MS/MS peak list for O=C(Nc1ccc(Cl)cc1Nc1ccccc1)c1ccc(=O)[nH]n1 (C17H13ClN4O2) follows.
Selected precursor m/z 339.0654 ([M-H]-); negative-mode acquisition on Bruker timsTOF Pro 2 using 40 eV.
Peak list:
- 95.0252,33 C4H3N2O-
- 207.0571,10 C13H7N2O-
- 217.0173,23
- 217.0540,16 C12H10ClN2-
- 243.0340,100 C13H8ClN2O-
- 246.0074,5 C11H5ClN3O2-
- 251.0378,6
- 321.0548,5 C17H10ClN4O-
CCS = 184.8
